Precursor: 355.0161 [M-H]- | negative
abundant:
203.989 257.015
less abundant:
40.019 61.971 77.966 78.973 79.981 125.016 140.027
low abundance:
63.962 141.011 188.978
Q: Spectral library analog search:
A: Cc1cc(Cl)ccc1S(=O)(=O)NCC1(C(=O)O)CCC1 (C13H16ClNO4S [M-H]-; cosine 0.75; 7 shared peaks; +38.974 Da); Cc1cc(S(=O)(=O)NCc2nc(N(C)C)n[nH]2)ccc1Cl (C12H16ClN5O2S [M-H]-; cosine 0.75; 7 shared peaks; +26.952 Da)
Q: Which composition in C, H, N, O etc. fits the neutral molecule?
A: C14H13ClN2O5S
Q: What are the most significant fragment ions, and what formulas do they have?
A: 257.015 C10H10ClN2O2S-, 203.989 C7H7ClNO2S-, 40.019 C2H2N-
Q: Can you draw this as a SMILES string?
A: c1(C)cc(Cl)ccc1S(=O)(=O)N1CCc2onc(C(=O)O)c2C1
Q: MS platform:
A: Orbitrap ID-X, MSn scans merged into one pseudo-MS2
Q: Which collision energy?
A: stepped or merged NCE 15/20/40/60
